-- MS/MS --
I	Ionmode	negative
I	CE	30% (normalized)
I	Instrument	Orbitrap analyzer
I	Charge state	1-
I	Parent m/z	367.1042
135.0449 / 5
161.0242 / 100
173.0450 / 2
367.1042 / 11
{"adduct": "[M-H]-", "neutral_mass": "368.1107", "formula": "C17H20O9", "precursor_ion": "C17H19O9-", "fragments": "161.0242 C9H5O3-, 135.0449 C8H7O2-", "np_class": "Shikimates and Phenylpropanoids; Phenylpropanoids (C6-C3)", "smiles": "COC(=O)C1(O)CC(O)C(O)C(OC(=O)C=Cc2ccc(O)c(O)c2)C1", "reported_from": "Sinoadina racemosa, Chimarrhis turbinata, Centaurea bracteata, Viburnum dilatatum, among others"}
